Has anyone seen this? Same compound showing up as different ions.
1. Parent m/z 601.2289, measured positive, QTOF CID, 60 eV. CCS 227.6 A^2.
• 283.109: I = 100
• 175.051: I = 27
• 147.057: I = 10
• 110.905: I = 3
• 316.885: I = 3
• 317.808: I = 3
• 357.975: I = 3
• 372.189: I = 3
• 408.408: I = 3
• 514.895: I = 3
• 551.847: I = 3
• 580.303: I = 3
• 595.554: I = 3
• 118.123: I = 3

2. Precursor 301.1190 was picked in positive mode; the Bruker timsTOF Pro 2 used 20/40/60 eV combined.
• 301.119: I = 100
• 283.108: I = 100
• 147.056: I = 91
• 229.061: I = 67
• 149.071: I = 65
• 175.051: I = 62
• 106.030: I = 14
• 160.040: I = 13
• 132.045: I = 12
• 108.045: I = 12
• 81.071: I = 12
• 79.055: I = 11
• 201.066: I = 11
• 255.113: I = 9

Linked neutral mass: 300.1108 from 601.2289 as [2M+H]+, 300.1117 from 301.1190 as [M+H]+
{"formula": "C16H16N2O4", "fragments": "from the [M+H]+ precursor, 283.108 C16H15N2O3+; 229.061 C12H9N2O3+; 175.051 C9H7N2O2+; 149.071 C8H9N2O+; 147.056 C8H7N2O+", "smiles": "Cc1nc2cc(NC(=O)C3CC=CCC3C(=O)O)ccc2o1"}
